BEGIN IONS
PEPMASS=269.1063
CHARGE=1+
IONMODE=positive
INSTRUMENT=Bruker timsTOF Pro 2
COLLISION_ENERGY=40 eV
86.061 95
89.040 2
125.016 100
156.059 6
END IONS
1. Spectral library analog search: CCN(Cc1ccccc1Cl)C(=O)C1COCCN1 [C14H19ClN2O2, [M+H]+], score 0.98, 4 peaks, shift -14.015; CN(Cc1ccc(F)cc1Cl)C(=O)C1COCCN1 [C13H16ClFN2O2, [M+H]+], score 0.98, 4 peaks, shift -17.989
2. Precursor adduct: [M+H]+
3. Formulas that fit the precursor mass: C11H13F5N2 (-3.2 ppm), C13H17ClN2O2 (+4.4 ppm), C16H13FN2O (-8.1 ppm), C11H21FO2S2 (+8.7 ppm); 23 CHNOPSFCl formulas within 10 ppm
4. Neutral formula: C13H17ClN2O2
5. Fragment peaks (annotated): 156.059 C8H11ClN+, 125.016 C7H6Cl+, 86.061 C4H8NO+
6. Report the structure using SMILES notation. CN(Cc1ccccc1Cl)C(=O)C1COCCN1
7. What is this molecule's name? N-[(2-chlorophenyl)methyl]-N-methylmorpholine-3-carboxamide
